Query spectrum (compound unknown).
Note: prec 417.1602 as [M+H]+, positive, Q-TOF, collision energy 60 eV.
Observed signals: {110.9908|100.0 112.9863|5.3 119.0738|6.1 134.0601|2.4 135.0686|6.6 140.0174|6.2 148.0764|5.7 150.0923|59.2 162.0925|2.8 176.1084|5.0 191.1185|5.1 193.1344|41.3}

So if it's [M+H]+, the molecule itself is 417.1602 - 1.0073 = 416.1529 Da.
formula_candidates=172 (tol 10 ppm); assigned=C20H24N4O4S; error=+2.6 ppm; rdbe=11
Main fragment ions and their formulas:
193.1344 C11H17N2O+, loss of C9H8N2O3S
150.0923 C9H12NO+, loss of C11H13N3O3S
140.0174 C6H6NOS+, loss of C14H19N3O3
119.0738 C8H9N+, loss of C12H16N3O4S
110.9908 C5H3OS+, loss of C15H22N4O3
Bond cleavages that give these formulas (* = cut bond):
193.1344 *N1CCN(c2cccc(OC)c2)CC1
140.0174 *CNC(=O)c1cccs1
110.9908 *C(=O)c1cccs1
Name: N-{2-[4-(3-methoxyphenyl)piperazin-1-yl]-2-oxoethyl}-2-[(thiophen-2-yl)formamido]acetamide; Formula: C20H24N4O4S; SMILES: COc1cccc(N2CCN(C(=O)CNC(=O)CNC(=O)c3cccs3)CC2)c1
